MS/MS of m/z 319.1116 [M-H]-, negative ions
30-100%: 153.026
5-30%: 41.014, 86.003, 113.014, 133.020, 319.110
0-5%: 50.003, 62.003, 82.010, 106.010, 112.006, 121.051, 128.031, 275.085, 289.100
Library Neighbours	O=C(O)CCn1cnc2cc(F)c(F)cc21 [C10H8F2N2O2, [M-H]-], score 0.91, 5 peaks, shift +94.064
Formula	C14H14F2N6O
Smiles	Cn1ncc2c(NCCO)nc(Nc3ccc(F)c(F)c3)nc21
Instrument	Orbitrap ID-X, MSn scans merged into one pseudo-MS2
Collision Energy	stepped or merged NCE 20/40/45/60
